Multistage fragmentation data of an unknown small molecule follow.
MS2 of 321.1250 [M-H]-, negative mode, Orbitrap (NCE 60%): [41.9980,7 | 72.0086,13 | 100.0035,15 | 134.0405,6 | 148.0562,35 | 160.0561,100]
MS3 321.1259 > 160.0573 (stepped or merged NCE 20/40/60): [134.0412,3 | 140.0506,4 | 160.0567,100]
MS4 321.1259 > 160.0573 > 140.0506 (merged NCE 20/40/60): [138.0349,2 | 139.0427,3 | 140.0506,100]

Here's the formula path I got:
C16H18FN2O4- -(C6H11NO4)-> C10H7FN- -(FH)-> C10H6N-
{"formula": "C16H19FN2O4", "smiles": "CC(C)(C)OC(=O)NC(Cc1c[nH]c2ccc(F)cc12)C(=O)O"}
